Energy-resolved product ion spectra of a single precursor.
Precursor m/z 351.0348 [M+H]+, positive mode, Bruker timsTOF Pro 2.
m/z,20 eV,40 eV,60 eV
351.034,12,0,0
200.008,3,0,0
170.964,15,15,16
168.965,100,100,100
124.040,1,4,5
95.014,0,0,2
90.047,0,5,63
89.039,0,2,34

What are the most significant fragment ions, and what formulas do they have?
168.965 C7H6Br+; 90.047 C7H6+; 89.039 C7H5+
Elemental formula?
C15H15BrN2O3
Give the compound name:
N-[(2-bromophenyl)methyl]-2-{2,4-dioxo-3-azabicyclo[3.1.0]hexan-3-yl}-N-methylacetamide
Tentative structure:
N(C)(Cc1ccccc1Br)C(=O)CN1C(=O)C2CC2C1=O
